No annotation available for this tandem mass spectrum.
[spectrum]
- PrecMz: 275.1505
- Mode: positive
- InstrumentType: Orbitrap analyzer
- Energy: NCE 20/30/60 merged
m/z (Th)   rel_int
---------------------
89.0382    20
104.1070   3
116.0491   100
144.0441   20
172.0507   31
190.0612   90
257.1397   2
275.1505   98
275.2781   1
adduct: [M+H]+
neutral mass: 274.1430
precursor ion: C14H19N4O2+
formula: C14H18N4O2
smiles: CC(C)C(CO)NC(=O)c1cc(-c2ccncc2)n[nH]1
